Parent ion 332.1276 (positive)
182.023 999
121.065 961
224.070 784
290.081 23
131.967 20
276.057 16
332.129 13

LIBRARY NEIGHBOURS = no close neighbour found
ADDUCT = [M+H]+
NEUTRAL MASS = 331.1200
CANDIDATE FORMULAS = C16H18ClN5O (+1.0 ppm), C15H18N5O2P (+1.5 ppm), C13H19ClFN5O2 (-2.4 ppm); 30 CHNOPSFCl formulas within 5 ppm
FORMULA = C16H18ClN5O
DIAGNOSTIC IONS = 121.065 = methoxybenzyl
SMILES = COc1ccc(CNc2nc(Cl)nc3c2ncn3C(C)C)cc1
INSTRUMENT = Orbitrap ID-X
COLLISION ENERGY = NCE 30
